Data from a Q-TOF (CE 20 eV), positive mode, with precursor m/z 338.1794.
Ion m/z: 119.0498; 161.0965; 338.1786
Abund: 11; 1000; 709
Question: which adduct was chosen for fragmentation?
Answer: [M+H]+
Question: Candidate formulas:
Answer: C11H27N7OS2 (+0.8 ppm), C18H27NO3S (+2.8 ppm), C14H27NO8 (-4.6 ppm), C19H20FN5 (+5.5 ppm), C15H29ClFN3S (-9.9 ppm); 28 CHNOPSFCl formulas within 10 ppm
Question: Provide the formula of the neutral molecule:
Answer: C18H27NO3S
Question: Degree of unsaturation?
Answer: 6
Question: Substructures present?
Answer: sulfone, tertiary amine, benzene ring, piperidine
Question: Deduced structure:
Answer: CCS(=O)(=O)C1CCN(Cc2cccc3c2OC(C)(C)C3)CC1
